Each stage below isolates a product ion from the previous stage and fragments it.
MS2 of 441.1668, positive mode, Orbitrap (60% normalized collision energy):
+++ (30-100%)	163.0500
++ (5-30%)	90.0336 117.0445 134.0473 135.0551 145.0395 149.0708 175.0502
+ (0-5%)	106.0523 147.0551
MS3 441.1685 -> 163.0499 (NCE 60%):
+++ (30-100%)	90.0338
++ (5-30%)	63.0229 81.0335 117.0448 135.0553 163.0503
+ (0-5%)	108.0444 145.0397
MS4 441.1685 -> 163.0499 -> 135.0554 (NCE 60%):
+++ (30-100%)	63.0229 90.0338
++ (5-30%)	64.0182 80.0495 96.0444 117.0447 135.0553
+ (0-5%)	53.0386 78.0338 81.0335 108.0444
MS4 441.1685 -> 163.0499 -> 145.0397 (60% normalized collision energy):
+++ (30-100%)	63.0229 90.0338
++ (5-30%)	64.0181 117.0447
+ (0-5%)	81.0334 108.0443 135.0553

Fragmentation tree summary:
C24H21N6O3+ -(C16H14N4O)-> C8H7N2O2+ -(CO)-> C7H7N2O+
C24H21N6O3+ -(C16H14N4O)-> C8H7N2O2+ -(H2O)-> C8H5N2O+
Ion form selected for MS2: [M+H]+. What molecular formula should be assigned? C24H20N6O3. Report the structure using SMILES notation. COc1ccn2c(C(=O)Nc3ccc(NC(=O)c4cc5ccccn5n4)cc3C)cnc2c1.
